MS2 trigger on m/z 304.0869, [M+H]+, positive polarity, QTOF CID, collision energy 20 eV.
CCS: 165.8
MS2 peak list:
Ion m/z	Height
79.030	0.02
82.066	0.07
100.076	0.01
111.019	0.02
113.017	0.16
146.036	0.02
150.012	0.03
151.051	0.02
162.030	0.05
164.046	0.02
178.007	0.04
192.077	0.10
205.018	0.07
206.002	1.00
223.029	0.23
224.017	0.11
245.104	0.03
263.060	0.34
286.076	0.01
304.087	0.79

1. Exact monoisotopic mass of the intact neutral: 303.0790
2. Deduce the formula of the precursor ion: C13H14N5O2S+
3. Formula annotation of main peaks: 263.060 C11H11N4O2S+; 223.029 C8H7N4O2S+; 206.002 C8H4N3O2S+; 192.077 C9H10N3O2+; 113.017 C4H5N2S+
4. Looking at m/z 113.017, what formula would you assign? C4H5N2S+
5. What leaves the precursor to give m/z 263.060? C2H3N
6. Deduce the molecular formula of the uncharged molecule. C13H13N5O2S
7. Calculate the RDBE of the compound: 10
8. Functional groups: amide; nitrile; pyrimidine
9. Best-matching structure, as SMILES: CCC(CC#N)NC(=O)c1coc(Sc2ncccn2)n1
